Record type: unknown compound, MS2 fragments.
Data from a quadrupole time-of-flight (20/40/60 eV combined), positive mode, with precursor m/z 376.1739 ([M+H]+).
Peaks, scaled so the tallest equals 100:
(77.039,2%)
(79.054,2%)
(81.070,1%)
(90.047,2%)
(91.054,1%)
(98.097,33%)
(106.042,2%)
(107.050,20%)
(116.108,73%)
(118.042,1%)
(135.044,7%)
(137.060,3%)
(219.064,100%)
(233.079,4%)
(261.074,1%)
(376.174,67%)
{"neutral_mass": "375.1657", "precursor_ion": "C18H25F3NO4+", "fragments": "219.064 C10H10F3O2+; 135.044 C8H7O2+; 116.108 C6H14NO+; 107.050 C7H7O+; 98.097 C6H12N+", "diagnostic_ions": "107.050 = hydroxybenzyl", "formula": "C18H24F3NO4", "rdbe": "6", "groups": "amide, methoxy, benzene ring, morpholine, trifluoromethyl", "smiles": "COc1cc(CCC(=O)N2CC(C)OC(C)C2)ccc1OCC(F)(F)F"}
